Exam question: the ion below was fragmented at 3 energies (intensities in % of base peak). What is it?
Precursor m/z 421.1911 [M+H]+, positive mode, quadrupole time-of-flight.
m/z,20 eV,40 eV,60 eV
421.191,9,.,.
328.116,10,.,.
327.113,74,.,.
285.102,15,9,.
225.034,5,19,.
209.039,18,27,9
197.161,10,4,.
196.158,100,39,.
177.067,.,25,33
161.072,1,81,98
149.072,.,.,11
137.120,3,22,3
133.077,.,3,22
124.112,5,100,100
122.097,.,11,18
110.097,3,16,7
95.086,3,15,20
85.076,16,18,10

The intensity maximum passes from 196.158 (C11H20N2O+) at low energy to 124.112 (C8H14N+) at high energy.
{"fragments": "327.113 C13H19N4O4S+, 196.158 C11H20N2O+, 161.072 C9H9N2O+, 149.072 C8H9N2O+, 137.120 C9H15N+, 133.077 C8H9N2+, 124.112 C8H14N+, 122.097 C8H12N+", "formula": "C20H28N4O4S", "name": "5-({1-acetyl-1,4-diazaspiro[5.5]undecan-4-yl}sulfonyl)-1,3-dimethyl-2,3-dihydro-1H-1,3-benzodiazol-2-one", "smiles": "CC(=O)N1CCN(S(=O)(=O)c2ccc3c(c2)n(C)c(=O)n3C)CC12CCCCC2"}
